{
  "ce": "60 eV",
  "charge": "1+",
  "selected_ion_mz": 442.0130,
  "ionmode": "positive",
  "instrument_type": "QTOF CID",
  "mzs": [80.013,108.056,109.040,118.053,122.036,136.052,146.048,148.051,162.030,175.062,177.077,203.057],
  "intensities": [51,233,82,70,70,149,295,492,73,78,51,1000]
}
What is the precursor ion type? [M+H]+. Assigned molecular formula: C16H11BrF3N5O2. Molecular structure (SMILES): Cc1c(C(=O)Nc2ccc(Br)c(C(F)(F)F)c2)cnn1-c1ccc(=O)[nH]n1.
